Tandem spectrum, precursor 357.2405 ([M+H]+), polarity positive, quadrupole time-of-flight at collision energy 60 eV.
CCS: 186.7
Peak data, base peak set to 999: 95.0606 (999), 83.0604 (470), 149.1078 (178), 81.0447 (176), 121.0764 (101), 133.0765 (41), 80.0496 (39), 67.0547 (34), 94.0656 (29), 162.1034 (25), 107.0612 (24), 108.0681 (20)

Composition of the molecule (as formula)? C19H28N6O. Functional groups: secondary amine; pyrazole. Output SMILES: c1cc(CNCC2CCC(c3nc(C4CC4)n[nH]3)O2)n(CC2CCC2)n1.
